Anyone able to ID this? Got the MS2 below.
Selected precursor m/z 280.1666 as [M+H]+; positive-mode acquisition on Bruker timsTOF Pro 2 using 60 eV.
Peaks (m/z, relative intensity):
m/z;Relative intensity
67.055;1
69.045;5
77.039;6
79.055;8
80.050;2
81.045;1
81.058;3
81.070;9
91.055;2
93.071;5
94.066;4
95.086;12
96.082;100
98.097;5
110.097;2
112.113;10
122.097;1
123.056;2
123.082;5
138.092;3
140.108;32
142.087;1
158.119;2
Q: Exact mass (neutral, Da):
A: 279.1583
Q: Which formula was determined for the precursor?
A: C14H22N3O3+
Q: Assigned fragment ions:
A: 140.108 C8H14NO+; 123.082 C8H11O+; 112.113 C7H14N+; 96.082 C6H10N+; 95.086 C7H11+; 81.070 C6H9+; 79.055 C6H7+; 77.039 C6H5+
Q: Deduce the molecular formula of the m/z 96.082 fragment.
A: C6H10N+
Q: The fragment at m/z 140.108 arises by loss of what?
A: C6H8N2O2
Q: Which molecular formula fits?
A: C14H21N3O3
Q: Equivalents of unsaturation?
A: 6
Q: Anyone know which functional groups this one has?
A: carboxylic acid, amide, pyrazole
Q: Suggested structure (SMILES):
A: O=C(O)CC1CCCN(C(=O)CCn2cccn2)CC1
